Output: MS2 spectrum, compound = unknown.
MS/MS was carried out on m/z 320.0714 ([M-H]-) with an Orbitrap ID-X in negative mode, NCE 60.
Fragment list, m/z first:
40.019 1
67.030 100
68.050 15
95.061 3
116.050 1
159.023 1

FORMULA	C14H15N3O4S
SMILES	CCn1nccc1S(=O)(=O)N1c2ccccc2CC1C(=O)O
